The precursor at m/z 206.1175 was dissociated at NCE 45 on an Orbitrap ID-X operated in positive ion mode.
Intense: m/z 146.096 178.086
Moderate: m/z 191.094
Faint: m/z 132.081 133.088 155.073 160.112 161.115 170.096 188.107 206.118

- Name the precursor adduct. [M+H]+
- Monoisotopic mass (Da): 205.1103
- Annotated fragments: 191.094 C11H13NO2+, 178.086 C10H12NO2+, 146.096 C10H12N+, 133.088 C9H11N+, 132.081 C9H10N+
- Give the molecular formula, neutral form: C12H15NO2
- Rings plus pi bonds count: 6
- Notes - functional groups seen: carboxylic acid; aniline nitrogen; benzene ring
- Identified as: 2-(1-methyl-1,2,3,4-tetrahydroquinolin-6-yl)acetic acid
- Identify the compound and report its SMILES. CN1CCCc2cc(CC(=O)O)ccc21
